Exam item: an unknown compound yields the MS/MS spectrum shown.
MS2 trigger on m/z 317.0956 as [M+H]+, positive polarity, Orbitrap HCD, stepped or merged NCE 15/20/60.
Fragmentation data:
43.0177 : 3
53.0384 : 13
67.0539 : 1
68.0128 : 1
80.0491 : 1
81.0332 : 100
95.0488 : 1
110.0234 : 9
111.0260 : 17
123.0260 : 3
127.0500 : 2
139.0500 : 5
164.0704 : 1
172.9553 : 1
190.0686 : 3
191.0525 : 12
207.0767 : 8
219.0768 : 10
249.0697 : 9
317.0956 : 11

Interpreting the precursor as [M+H]+ gives M = 317.0956 - 1.0073, i.e. 316.0883 Da.
Formula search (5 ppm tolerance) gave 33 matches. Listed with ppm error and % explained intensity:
C16H16N2O3S +0.5 ppm, 99%
C13H17FN2O4S -3.1 ppm, 99%
C11H17ClN6OS +3.2 ppm, 91%
Fragment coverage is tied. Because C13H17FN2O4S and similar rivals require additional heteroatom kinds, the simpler C16H16N2O3S is chosen (+0.5 ppm; RDBE 10).
Product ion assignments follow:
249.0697 C12H13N2O2S+, loss of C4H4O
219.0768 C11H11N2O3+, loss of C5H6S
207.0767 C10H11N2O3+, loss of C6H6S
191.0525 C11H11OS+, loss of C5H6N2O2
139.0500 C6H7N2O2+, loss of C10H10OS
111.0260 C6H7S+, loss of C10H10N2O3
110.0234 C5H4NO2+, loss of C11H13NOS
81.0332 C5H5O+, loss of C11H12N2O2S
53.0384 C4H5+, loss of C12H12N2O3S
Proposed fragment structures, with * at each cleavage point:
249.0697 *CN(CCc1cccs1)C(=O)c1cnoc1C
219.0768 *CN(Cc1ccoc1)C(=O)c1cnoc1C
207.0767 *N(Cc1ccoc1)C(=O)c1cnoc1C
111.0260 *CCc1cccs1
Record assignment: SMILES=Cc1oncc1C(=O)N(CCc1cccs1)Cc1ccoc1; formula=C16H16N2O3S
